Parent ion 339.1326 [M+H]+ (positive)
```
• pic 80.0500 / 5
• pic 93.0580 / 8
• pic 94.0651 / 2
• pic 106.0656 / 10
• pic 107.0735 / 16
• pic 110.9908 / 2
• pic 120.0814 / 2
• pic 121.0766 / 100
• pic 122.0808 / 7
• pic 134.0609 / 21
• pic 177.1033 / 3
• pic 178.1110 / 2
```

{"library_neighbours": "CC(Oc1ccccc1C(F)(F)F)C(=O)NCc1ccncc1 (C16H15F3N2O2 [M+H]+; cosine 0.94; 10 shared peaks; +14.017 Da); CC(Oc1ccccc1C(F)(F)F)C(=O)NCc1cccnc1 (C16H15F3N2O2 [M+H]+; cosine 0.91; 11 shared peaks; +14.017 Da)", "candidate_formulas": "C9H19ClF4N6O (+2.4 ppm), C17H17F3N2O2 (+3.3 ppm), C10H14F4N8O (+7.8 ppm); 69 CHNOPSFCl formulas within 10 ppm", "formula": "C17H17F3N2O2", "fragments": "121.0766 C7H9N2+, 106.0656 C7H8N+", "rdbe": "9", "smiles": "CC(Oc1ccccc1C(F)(F)F)C(=O)N(C)Cc1ccncc1", "instrument": "Bruker timsTOF Pro 2", "collision_energy": "40 eV", "ccs": "173.6"}
